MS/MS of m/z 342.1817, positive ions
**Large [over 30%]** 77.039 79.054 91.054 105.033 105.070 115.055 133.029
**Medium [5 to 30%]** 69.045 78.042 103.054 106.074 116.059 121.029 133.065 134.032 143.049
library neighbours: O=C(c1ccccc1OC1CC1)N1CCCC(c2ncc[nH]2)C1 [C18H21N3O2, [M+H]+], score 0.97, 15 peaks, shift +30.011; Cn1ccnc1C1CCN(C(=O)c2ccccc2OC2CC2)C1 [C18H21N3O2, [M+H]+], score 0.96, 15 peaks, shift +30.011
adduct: [M+H]+
candidate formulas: C19H23N3O3 (+1.4 ppm), C15H27F3NO2P (+3.7 ppm), C7H20F5N9O (+9.7 ppm); 43 CHNOPSFCl formulas within 10 ppm
formula: C19H23N3O3
groups: amide; alcohol; benzene ring; pyrazole
smiles: O=C(NC1CC(Cn2cccn2)CC1O)c1ccccc1OC1CC1
instrument: Bruker timsTOF Pro 2
collision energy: 60 eV
ccs: 181.5
